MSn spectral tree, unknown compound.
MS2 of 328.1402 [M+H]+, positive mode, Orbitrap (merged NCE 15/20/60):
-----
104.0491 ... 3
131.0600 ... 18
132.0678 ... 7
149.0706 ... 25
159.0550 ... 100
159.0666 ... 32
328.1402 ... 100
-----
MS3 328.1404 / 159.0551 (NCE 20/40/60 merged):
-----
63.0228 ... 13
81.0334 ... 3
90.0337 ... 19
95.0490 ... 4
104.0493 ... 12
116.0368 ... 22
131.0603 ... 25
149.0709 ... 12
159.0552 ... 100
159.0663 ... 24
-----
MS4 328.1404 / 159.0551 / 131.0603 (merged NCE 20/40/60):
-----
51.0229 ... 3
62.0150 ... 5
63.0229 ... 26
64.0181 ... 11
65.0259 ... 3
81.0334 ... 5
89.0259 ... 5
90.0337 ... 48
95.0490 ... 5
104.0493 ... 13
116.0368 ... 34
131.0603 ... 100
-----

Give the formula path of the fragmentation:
C16H18N5O3+, minus C7H11N3O2 gives C9H7N2O+, minus CO gives C8H7N2+
FORMULA: C16H17N5O3
SMILES: CN1C(=O)NC2(CCN(C(=O)c3ccc4c(c3)ncn4C)C2)C1=O
